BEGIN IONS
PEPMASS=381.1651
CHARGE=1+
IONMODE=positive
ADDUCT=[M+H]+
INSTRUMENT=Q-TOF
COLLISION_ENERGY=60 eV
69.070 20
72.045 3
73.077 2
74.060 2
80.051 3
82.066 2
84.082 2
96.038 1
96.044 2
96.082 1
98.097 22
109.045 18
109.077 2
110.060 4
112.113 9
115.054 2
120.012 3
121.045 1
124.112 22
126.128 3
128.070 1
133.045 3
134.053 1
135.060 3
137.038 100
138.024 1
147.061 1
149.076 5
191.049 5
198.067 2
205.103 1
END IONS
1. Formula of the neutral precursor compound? C19H25FN2O3S
2. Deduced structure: c1cc(F)ccc1C1CCC1C(=O)N1CC(S(=O)(=O)NC2CCCC2)C1
